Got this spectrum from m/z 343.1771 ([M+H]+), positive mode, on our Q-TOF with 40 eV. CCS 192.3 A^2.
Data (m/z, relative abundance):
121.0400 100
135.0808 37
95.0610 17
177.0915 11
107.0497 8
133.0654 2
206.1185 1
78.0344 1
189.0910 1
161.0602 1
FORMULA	C18H22N4O3
SMILES	c1cnccc1NC(=O)NCC(Cc1ccc(OCC)cc1)C(N)=O
NAME	2-[(4-ethoxyphenyl)methyl]-3-{[(pyridin-4-yl)carbamoyl]amino}propanamide
